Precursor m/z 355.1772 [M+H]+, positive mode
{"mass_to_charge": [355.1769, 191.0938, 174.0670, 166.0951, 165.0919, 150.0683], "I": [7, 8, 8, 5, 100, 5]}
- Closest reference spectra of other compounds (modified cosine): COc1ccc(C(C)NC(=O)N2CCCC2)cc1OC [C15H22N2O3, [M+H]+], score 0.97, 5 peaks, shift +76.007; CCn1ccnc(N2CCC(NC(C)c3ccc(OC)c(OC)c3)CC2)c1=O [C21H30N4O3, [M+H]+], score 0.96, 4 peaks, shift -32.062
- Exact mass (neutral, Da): 354.1692
- Possible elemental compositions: C16H31FO3S2 (+0.2 ppm), C19H22N4O3 (+2.1 ppm), C16H28F2O4S (+6.5 ppm); 51 CHNOPSFCl formulas within 10 ppm
- Candidate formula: C19H22N4O3
- Total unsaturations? 11
- What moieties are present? amide; methoxy; benzene ring
- Structure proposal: CCn1nnc2cc(C(=O)NC(C)c3cc(OC)ccc3OC)ccc21
- Which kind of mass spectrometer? Bruker timsTOF Pro 2
- CE: 20 eV
- CCS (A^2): 267.0
